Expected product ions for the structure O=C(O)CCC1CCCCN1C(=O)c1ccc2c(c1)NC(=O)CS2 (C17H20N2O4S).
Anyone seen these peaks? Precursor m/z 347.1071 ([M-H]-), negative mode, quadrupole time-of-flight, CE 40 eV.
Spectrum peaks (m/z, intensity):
m/z (Th)	norm. int.	assignment
347.1056	8	C17H19N2O4S-
329.0971	10	C17H17N2O3S-
303.1170	55	C16H19N2O2S-
301.1020	7	C16H17N2O2S-
285.1065	10	C16H17N2OS-
275.1225	43	C15H19N2OS-
273.1070	8	C15H17N2OS-
270.1367	20	C16H18N2O2-
269.1290	5	C16H17N2O2-
261.1065	6	C14H17N2OS-
257.1288	3	C15H17N2O2-
257.1120	4	C15H17N2S-
241.1347	4	C15H17N2O-
207.0236	3	C9H7N2O2S-
164.0173	100	C8H6NOS-
163.0089	2
136.0229	3	C7H6NS-
131.0386	2	C8H5NO-
130.0311	3	C8H4NO-
122.0076	30	C6H4NS-
